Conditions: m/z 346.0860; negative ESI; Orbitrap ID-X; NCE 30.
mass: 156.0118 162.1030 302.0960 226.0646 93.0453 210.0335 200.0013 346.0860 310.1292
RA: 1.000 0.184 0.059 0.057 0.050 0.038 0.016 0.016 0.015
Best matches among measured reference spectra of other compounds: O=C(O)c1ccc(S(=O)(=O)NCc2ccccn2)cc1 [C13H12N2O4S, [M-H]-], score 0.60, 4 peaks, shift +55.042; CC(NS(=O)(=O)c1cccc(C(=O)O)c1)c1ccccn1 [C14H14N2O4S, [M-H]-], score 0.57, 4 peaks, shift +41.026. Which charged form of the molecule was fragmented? [M-H]-. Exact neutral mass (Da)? 347.0940. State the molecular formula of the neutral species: C16H17N3O4S. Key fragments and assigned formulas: 302.0960 C15H16N3O2S-; 226.0646 C9H12N3O2S-; 210.0335 C8H8N3O2S-; 162.1030 C9H12N3-; 156.0118 C6H6NO2S-; 93.0453 C5H5N2-. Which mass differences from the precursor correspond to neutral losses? CO2 (carbon dioxide) to 302.0960. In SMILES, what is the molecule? Cc1ncc2c(n1)CCC(NS(=O)(=O)c1cccc(C(=O)O)c1)C2.
